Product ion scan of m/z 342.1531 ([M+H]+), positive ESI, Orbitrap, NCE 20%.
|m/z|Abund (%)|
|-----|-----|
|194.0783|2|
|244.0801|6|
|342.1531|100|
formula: C15H18F3N5O
smiles: Cc1c(N2CCC3(CCO3)CC2)nn2c(C(F)(F)F)nnc2c1C
name: 7-[7,8-dimethyl-3-(trifluoromethyl)-[1,2,4]triazolo[4,3-b]pyridazin-6-yl]-1-oxa-7-azaspiro[3.5]nonane
